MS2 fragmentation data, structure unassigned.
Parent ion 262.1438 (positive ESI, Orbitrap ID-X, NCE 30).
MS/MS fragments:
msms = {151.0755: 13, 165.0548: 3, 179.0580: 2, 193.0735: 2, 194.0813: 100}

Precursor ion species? [M+H]+. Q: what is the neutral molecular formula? C15H19NO3. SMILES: COc1c(C)c(OCC=C(C)C)cc2c1CNC2=O. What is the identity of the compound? Zinnimidine. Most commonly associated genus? Alternaria.
